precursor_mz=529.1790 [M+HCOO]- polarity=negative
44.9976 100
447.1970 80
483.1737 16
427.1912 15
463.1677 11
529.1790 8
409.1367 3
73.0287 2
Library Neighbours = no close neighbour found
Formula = C25H31ClF2O5
Fragments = 483.1737 C25H30ClF2O5-, 463.1677 C25H29ClFO5-, 447.1970 C25H29F2O5-, 427.1912 C25H28FO5-, 44.9976 CHO2-
Name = Halobetasol propionate
Smiles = CCC(=O)OC1(C(=O)CCl)C(C)CC2C3CC(F)C4=CC(=O)C=CC4(C)C3(F)C(O)CC21C
Instrument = Orbitrap ID-X
Collision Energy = NCE 20
